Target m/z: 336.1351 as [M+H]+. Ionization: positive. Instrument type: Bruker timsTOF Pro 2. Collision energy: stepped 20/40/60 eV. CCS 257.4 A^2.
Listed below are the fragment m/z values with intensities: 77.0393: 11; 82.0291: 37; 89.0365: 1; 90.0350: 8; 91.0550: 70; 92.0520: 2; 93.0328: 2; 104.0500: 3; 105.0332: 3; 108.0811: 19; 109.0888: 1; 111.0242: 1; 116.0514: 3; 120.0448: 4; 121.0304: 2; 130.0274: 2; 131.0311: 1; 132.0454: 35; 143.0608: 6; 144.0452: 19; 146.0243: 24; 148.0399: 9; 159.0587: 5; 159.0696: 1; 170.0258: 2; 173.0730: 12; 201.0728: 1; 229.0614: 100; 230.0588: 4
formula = C19H17N3O3
diagnostic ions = 91.0550 = benzyl/tropylium, 77.0393 = phenyl
smiles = Cc1cc(C(=O)Nc2ccccc2C(=O)NCc2ccccc2)on1
